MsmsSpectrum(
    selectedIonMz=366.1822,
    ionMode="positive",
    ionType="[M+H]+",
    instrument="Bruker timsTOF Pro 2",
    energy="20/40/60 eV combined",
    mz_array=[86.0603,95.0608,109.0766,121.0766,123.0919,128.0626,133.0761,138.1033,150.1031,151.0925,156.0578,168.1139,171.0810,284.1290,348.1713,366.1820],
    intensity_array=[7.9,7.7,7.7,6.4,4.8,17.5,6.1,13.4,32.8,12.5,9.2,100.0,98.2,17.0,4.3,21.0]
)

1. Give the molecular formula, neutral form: C21H23N3O3
2. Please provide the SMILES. COc1ccc2cccc(CC(=O)NC3CCOC3c3cnn(C)c3)c2c1
